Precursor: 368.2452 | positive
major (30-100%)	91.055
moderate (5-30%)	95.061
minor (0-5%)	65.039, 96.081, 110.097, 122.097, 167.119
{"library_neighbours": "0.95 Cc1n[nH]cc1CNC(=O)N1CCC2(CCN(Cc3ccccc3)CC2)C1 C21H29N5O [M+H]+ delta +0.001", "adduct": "[M+H]+", "neutral_mass": "367.2372", "formula": "C21H29N5O", "fragments": "95.061 C5H7N2+; 91.055 C7H7+", "diagnostic_ions": "91.055 = benzyl/tropylium", "smiles": "CC(NC(=O)N1CCC2(CCN(Cc3ccccc3)CC2)C1)c1cn[nH]c1", "instrument": "Bruker timsTOF Pro 2", "collision_energy": "60 eV", "ccs": "196.7"}
